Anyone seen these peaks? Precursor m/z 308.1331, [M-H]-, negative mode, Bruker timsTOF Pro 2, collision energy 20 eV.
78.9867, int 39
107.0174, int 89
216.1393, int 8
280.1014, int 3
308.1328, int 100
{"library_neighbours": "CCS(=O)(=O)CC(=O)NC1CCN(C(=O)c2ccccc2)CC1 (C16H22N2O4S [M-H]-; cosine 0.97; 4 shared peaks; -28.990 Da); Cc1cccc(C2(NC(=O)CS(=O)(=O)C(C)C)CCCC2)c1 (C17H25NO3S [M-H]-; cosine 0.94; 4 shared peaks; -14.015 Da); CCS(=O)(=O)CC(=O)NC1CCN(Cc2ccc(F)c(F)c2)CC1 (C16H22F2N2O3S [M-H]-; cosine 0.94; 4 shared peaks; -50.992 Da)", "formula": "C16H23NO3S", "fragments": "216.1393 C14H18NO-; 107.0174 C3H7O2S-; 78.9867 CH3O2S-", "smiles": "N(C(=O)CS(=O)(=O)CC)C(c1ccccc1)C1CCCC1"}
